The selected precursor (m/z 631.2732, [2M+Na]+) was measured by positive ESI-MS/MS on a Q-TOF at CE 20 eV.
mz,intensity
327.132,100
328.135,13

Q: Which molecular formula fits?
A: C16H20N2O4
Q: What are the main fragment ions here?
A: 327.132 C16H20N2NaO4+
